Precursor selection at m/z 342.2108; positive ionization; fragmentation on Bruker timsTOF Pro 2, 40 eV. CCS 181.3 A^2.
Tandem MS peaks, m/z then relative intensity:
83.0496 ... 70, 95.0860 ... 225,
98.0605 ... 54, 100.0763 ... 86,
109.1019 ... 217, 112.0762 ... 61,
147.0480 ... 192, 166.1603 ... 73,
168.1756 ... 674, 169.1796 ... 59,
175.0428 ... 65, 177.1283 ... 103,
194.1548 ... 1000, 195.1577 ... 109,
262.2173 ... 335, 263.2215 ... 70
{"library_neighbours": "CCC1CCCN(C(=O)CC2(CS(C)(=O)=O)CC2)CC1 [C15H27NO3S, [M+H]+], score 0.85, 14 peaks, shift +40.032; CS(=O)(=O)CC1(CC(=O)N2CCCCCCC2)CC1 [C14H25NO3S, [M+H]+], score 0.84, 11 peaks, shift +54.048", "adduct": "[M+H]+", "formula": "C18H31NO3S", "precursor_ion": "C18H32NO3S+", "smiles": "C1CC1(CC(=O)N1CCCC2(CCCCCC2)C1)CS(C)(=O)=O"}
